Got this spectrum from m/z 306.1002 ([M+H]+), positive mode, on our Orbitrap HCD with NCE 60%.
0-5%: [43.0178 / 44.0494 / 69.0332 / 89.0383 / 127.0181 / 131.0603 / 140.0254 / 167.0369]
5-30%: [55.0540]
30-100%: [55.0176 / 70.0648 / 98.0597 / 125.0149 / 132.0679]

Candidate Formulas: C15H16ClN3O2 (-0.6 ppm), C9H17F2NO8 (+2.3 ppm), C8H13ClFN9O (+4.5 ppm); 21 CHNOPSFCl formulas within 5 ppm
Formula: C15H16ClN3O2
Fragments: 132.0679 C8H8N2+, 98.0597 C5H8NO+, 55.0176 C3H3O+
Groups: lactam; benzene ring; aryl chloride
Smiles: O=C1CCCC(Cc2nc(Cc3cccc(Cl)c3)no2)N1
